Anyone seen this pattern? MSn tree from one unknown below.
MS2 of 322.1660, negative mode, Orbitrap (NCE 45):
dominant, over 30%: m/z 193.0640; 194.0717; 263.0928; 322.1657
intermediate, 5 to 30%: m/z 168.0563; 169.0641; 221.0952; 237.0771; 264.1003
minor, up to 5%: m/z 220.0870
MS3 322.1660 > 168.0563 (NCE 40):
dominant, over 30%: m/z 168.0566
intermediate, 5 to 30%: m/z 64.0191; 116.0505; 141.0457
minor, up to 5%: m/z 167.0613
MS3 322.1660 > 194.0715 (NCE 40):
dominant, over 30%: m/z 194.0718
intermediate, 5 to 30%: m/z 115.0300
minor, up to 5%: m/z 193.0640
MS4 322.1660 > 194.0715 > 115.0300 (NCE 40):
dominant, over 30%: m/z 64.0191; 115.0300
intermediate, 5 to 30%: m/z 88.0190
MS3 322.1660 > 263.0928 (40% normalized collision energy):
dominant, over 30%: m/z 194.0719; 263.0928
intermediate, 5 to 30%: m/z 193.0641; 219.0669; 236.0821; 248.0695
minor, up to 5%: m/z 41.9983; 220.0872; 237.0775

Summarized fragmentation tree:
C18H20N5O- -(C8H14N2O)-> C10H6N3-
C18H20N5O- -(C6H12N2O)-> C12H8N3- -(C5H5N)-> C7H3N2-
C18H20N5O- -(C3H9N)-> C15H11N4O-
{"adduct": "[M-H]-", "formula": "C18H21N5O", "smiles": "CC(CN(C)C)NC(=O)c1cccc2[nH]c(-c3ccncc3)nc12"}
